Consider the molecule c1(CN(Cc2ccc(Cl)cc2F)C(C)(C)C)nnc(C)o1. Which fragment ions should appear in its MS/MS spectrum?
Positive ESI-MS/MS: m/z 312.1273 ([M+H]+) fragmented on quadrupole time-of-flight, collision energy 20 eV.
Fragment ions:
-----
[85.040, 12] = C3H5N2O+
[143.006, 29] = C7H5ClF+
[172.033, 100] = C8H8ClFN+
[227.038, 4]
[228.095, 28] = C12H16ClFN+
[256.065, 37] = C11H12ClFN3O+
-----
